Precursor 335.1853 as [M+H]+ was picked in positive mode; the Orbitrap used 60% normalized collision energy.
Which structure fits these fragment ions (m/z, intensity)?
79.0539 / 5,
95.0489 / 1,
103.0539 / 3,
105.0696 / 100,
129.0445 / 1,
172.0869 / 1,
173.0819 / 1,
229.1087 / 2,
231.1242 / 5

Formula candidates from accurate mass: C19H26O5 (0.0 ppm), C12H23F5N4O (-3.5 ppm), C20H22N4O (-4.0 ppm); 17 CHNOPSFCl formulas within 5 ppm. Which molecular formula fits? C20H22N4O. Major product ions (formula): 231.1242 C12H15N4O+, 105.0696 C8H9+, 79.0539 C6H7+. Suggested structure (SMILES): Cc1ccc(CNc2nnc(N3CCOCC3)c3ccccc23)cc1. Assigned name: N-[(4-METHYLPHENYL)METHYL]-4-(MORPHOLIN-4-YL)PHTHALAZIN-1-AMINE.
